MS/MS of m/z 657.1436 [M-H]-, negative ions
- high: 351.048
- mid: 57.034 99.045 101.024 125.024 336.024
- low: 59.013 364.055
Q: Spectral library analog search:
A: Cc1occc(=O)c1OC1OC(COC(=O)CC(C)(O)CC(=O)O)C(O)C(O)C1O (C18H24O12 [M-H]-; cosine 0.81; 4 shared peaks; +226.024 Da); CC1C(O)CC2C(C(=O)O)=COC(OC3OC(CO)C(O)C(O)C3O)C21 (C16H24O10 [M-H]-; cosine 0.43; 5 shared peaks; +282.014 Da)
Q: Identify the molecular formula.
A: C31H30O16
Q: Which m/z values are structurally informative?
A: 59.013 = acetate or sugar cross-ring ion
Q: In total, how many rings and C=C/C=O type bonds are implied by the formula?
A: 17
Q: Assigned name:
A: HY-N8128
Q: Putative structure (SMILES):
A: COc1cc2cc(Oc3ccc4ccc(=O)oc4c3)c(=O)oc2cc1OC1OC(COC(=O)CC(C)(O)CC(=O)O)C(O)C(O)C1O
Q: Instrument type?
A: Orbitrap ID-X
Q: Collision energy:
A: NCE 30%
